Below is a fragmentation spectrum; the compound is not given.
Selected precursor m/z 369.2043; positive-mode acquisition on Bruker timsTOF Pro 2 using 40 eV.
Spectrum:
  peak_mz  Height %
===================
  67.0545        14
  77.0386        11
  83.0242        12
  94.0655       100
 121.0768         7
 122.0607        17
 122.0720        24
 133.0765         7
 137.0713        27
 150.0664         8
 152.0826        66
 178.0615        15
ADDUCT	[M+H]+
PRECURSOR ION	C19H25N6O2+
FORMULA	C19H24N6O2
SMILES	c1(C2CCc3nnn(C4CCCC4)c3C2)nc(-c2coc(CCC)n2)no1
NAME	1-cyclopentyl-6-[3-(2-propyl-1,3-oxazol-4-yl)-1,2,4-oxadiazol-5-yl]-4,5,6,7-tetrahydro-1H-1,2,3-benzotriazole
